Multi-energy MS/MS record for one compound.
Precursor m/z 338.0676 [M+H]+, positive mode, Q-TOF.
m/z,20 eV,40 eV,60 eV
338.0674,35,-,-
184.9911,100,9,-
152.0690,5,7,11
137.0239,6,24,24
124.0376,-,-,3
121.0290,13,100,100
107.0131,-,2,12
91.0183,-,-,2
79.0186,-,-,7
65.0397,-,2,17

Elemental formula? C13H14F3NO4S. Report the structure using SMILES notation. O=S(=O)(c1ccc2c(c1)OCO2)N1CCCC(C(F)(F)F)C1.
